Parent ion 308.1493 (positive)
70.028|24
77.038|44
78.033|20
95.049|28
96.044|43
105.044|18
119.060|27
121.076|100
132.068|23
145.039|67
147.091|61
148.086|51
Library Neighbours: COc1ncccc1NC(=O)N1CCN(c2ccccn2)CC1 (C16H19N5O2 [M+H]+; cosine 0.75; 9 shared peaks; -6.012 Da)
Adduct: [M+H]+
Formula: C17H17N5O
Smiles: c1ccc(-c2noc(N3CCN(c4ccccn4)CC3)n2)cc1
Name: 1-(3-PHENYL-1,2,4-OXADIAZOL-5-YL)-4-(PYRIDIN-2-YL)PIPERAZINE
Instrument: Orbitrap ID-X
Collision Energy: NCE 60%
